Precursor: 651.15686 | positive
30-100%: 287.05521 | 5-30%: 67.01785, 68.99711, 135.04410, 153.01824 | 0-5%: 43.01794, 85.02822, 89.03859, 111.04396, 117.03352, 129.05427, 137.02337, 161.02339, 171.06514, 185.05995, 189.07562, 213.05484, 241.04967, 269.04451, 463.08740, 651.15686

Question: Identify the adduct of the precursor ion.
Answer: [M+H]+
Question: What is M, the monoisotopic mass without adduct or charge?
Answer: 650.1483
Question: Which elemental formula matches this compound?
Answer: C29H30O17
Question: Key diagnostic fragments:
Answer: 153.01824 = flavonoid A-ring RDA ion (1,3A+)
Question: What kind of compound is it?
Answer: Flavonoids / Flavonoid glycosides
Question: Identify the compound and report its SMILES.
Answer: CC(=O)OC1C(O)C(C)OC(OC2C(Oc3cc(O)c4c(=O)cc(-c5ccc(O)c(O)c5)oc4c3)OC(C(=O)O)C(O)C2O)C1O
Question: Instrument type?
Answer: Orbitrap ID-X, MSn scans merged into one pseudo-MS2
Question: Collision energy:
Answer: stepped or merged NCE 20/30/40/60
